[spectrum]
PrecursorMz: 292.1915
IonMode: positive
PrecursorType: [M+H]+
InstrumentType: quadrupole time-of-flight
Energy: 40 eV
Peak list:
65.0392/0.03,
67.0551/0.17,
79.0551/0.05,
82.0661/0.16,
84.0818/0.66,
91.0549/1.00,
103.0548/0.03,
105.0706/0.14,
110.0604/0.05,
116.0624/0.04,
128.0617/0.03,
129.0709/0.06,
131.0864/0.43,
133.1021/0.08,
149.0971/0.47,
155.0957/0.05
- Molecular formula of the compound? C17H25NO3
- In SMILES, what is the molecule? COC1(CNC(=O)C(C)(O)C(C)c2ccccc2)CCC1
